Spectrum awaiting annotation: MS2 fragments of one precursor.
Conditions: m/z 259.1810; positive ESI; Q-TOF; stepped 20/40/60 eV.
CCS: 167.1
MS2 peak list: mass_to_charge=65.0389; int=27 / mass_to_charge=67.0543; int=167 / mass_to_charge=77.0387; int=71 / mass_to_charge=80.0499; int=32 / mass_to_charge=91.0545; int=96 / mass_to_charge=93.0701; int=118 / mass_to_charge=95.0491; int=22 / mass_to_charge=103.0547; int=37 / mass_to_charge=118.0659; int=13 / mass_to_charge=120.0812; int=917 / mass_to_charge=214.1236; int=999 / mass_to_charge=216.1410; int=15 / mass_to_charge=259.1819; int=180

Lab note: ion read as [M+H]+, so M = 259.1810 - 1.0073 = 258.1737 Da.
Candidates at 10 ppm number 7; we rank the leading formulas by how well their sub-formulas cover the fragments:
C16H22N2O +2.0 ppm, 99%
C6H20F2N8O +3.5 ppm, 85%
C9H19FN8 +8.0 ppm, 57%
C13H23FN2O2 -2.5 ppm, 15%
Best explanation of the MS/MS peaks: C16H22N2O (+2.0 ppm, RDBE 7).
Which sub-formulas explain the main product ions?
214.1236 C14H16NO+, loss of dimethylamine or ethylamine (C2H7N)
120.0812 C8H10N+, loss of C8H13NO
103.0547 C8H7+, loss of C8H16N2O
93.0701 C7H9+, loss of C9H14N2O
91.0545 C7H7+, loss of C9H16N2O; benzyl/tropylium
80.0499 C5H6N+, loss of C11H17NO
77.0387 C6H5+, loss of C10H18N2O; phenyl
67.0543 C5H7+, loss of C11H16N2O
Cleaved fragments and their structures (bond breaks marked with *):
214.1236 *Cc1ccc(C)c(NC(=O)C2CC=CC2)c1
120.0812 *Cc1ccc(C)c(N*)c1
103.0547 *Cc1ccc(C)c(*)c1
93.0701 *c1ccc(C)c(*)c1
Compound: N-{5-[(dimethylamino)methyl]-2-methylphenyl}cyclopent-3-ene-1-carboxamide. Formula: C16H22N2O. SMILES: Cc1ccc(CN(C)C)cc1NC(=O)C1CC=CC1.
